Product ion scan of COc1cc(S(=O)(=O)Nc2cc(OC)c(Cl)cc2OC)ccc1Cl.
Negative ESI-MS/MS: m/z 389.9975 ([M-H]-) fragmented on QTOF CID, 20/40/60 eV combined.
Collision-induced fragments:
strong (>30%): 359.951 389.998
medium (5-30%): 125.987 165.982 189.982 200.999 244.989 253.955 374.975
weak (<5%): 141.983 173.988 199.991 204.973 280.965 295.986
Ion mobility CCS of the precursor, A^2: 185.1
